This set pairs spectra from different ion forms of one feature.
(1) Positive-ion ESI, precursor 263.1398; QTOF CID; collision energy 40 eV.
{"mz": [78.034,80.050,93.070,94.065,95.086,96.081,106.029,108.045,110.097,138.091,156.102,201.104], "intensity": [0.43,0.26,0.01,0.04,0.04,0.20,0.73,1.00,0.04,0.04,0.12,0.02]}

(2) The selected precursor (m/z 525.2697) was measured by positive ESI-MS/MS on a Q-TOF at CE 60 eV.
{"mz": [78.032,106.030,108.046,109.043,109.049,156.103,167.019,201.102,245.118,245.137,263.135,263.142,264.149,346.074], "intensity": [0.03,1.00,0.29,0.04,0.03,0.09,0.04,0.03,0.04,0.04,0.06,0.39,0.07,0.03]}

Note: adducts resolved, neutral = 262.1325 from 263.1398 as [M+H]+; 262.1312 from 525.2697 as [2M+H]+.
FORMULA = C14H18N2O3
FRAGMENTS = from the [M+H]+ precursor, 108.045 C6H6NO+, 106.029 C6H4NO+, 96.081 C6H10N+, 80.050 C5H6N+, 78.034 C5H4N+
SMILES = O=C(O)CCC1CCCN(C(=O)c2cccnc2)C1
